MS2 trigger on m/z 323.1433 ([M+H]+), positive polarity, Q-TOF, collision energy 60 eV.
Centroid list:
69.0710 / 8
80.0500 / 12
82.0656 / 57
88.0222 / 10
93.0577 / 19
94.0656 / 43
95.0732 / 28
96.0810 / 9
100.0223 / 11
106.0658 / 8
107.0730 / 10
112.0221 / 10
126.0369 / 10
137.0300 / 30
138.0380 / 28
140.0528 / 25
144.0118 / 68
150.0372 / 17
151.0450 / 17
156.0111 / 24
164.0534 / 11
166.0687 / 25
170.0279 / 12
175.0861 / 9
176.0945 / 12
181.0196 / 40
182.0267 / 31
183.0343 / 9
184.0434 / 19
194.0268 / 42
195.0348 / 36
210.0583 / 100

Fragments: 210.0583 C10H12NO2S+; 194.0268 C9H8NO2S+; 144.0118 C5H6NO2S+; 94.0656 C6H8N+; 82.0656 C5H8N+
Formula: C16H22N2O3S
Groups: carboxylic acid, amide, piperidine, thiazole
Smiles: Cc1nc(C2CCN(C(=O)CC3CCC3)CC2)sc1C(=O)O
Name: 2-[1-(2-cyclobutylacetyl)piperidin-4-yl]-4-methyl-1,3-thiazole-5-carboxylic acid
